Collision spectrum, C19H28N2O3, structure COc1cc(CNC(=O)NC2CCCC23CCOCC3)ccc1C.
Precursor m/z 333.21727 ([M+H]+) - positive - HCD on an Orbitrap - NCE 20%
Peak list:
peaks = [(95.08547, 3, "C7H11+"), (135.08035, 100, "C9H11O+"), (139.11173, 7, "C9H15O+"), (152.10695, 8, "C9H14NO+"), (156.13823, 28, "C9H18NO+"), (333.21704, 4, "C19H29N2O3+")]
